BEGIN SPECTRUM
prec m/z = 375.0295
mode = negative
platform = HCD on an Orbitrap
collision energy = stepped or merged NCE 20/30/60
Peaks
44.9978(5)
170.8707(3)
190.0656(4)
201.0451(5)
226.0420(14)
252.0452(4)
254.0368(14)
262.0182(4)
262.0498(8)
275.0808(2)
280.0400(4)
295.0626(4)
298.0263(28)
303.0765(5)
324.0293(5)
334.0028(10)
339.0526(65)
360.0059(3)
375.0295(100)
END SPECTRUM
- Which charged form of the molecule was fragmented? [M-H]-
- Neutral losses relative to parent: ClH (hydrogen chloride) to 339.0526
- What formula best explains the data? C18H14Cl2N2O3
- Name: FB23
- Annotated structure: Cc1noc(C)c1-c1cc(Cl)c(Nc2ccccc2C(=O)O)c(Cl)c1
